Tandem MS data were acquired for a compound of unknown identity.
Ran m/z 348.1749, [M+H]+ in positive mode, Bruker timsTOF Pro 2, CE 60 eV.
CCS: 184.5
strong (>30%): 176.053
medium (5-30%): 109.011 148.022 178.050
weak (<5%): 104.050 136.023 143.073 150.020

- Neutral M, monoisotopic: 347.1667
- Which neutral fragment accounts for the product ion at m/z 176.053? C8H16N2O2
- What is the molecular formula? C18H25N3O2S
- Output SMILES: CC(NC(=O)C(C)(C)C)C(=O)NCCCc1nc2ccccc2s1
